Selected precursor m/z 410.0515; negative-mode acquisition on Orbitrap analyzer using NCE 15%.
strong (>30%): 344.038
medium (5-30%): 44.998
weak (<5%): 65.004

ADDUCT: [M+HCOO]-
NEUTRAL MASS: 365.0533
FORMULA: C17H13F2NO4S
PRECURSOR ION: C18H14F2NO6S-
GROUPS: sulfone; alcohol; nitrile; benzene ring; aryl fluoride
SMILES: CS(=O)(=O)c1ccc(Oc2cc(F)cc(C#N)c2)c2c1C(O)C(F)C2
NAME: HIF-2alpha-IN-2
